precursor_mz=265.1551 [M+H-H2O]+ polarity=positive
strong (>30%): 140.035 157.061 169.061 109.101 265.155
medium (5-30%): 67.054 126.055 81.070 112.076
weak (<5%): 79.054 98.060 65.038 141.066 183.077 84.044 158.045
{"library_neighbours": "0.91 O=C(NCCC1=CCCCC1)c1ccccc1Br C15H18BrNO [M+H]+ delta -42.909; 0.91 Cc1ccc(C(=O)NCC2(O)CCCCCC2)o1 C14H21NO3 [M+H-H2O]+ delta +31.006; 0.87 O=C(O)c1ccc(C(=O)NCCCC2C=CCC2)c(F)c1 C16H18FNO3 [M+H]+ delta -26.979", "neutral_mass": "282.1580", "formula": "C14H22N2O4", "fragments": "169.061 C7H9N2O3+; 157.061 C6H9N2O3+; 140.035 C6H6NO3+", "rdbe": "5", "smiles": "COCc1cc(C(=O)NCC(O)C2CCCCC2)no1", "instrument": "Bruker timsTOF Pro 2", "collision_energy": "stepped 20/40/60 eV", "ccs": "162.2"}
